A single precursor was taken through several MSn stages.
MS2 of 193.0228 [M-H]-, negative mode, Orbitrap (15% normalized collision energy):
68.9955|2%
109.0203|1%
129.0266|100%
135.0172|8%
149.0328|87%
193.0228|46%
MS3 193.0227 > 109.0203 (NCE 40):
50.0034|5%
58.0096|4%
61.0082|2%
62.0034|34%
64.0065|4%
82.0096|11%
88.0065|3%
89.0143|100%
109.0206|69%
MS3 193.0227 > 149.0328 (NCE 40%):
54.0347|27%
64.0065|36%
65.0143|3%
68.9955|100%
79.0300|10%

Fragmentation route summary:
C6H4F3N2O2- -(CH2F2O2)-> C5H2FN2-
C6H4F3N2O2- -(CO2)-> C5H4F3N2-
State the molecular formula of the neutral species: C6H5F3N2O2
Which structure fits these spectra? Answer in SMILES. C(F)(F)(F)c1ccn(CC(=O)O)n1
